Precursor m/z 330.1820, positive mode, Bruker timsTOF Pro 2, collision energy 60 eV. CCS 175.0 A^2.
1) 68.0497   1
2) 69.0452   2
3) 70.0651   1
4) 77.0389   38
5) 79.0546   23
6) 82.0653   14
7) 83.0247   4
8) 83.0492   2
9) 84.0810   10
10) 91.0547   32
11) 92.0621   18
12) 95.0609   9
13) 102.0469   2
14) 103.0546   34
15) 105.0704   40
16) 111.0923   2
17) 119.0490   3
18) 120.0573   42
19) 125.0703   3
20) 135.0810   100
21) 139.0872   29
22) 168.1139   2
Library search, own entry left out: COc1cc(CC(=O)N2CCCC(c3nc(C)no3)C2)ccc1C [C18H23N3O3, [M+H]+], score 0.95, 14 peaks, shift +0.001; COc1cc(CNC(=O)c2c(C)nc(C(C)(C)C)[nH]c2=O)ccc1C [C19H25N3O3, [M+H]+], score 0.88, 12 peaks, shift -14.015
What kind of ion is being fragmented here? [M+H-H2O]+
Candidate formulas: C18H25N3O4 (+2.3 ppm), C16H30FN3S2 (-3.5 ppm), C14H29F3NO3P (+4.5 ppm), C15H29N3O4S (-7.5 ppm), C14H21N9O2 (+10.0 ppm); 35 CHNOPSFCl formulas within 10 ppm
Formula: C18H25N3O4
What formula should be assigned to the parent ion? C18H24N3O3+
Neutral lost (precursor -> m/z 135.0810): C9H13N3O2
Double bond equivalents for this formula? 8
2D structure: O1CCC(CNC(=O)C2CNC(=O)N2)(c2ccc(OCC)cc2)CC1
